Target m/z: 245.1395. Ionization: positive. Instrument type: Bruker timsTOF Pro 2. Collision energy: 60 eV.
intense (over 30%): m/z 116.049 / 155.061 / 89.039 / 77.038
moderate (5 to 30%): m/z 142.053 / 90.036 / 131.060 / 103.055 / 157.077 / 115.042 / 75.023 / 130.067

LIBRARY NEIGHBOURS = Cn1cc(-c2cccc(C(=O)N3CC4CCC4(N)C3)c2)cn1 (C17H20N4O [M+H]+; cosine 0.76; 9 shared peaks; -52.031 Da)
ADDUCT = [M+H]+
CANDIDATE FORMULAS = C13H16N4O (-0.8 ppm), C12H20O5 (+4.7 ppm), C11H21N2O2P (-7.5 ppm), C12H21ClN2O (-8.3 ppm); 8 CHNOPSFCl formulas within 10 ppm
FORMULA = C13H16N4O
FRAGMENTS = 155.061 C10H7N2+, 142.053 C9H6N2+, 116.049 C8H6N+, 89.039 C7H5+, 77.038 C6H5+
SMILES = Cc1ccn(-c2cccc(C(=O)NCCN)c2)n1
